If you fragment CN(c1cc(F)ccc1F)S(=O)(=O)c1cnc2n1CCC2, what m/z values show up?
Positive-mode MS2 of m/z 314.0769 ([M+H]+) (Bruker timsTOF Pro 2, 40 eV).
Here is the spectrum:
143.055, 100 / 142.047, 59 [C7H6F2N+] / 95.061, 56 [C5H7N2+] / 107.061, 39 / 171.023, 38 [C6H7N2O2S+] / 123.056, 34 / 68.051, 15 / 127.033, 9 [C5H7N2S+] / 80.050, 7 / 155.028, 5 / 115.033, 3 / 189.034, 2
CCS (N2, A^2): 166.4
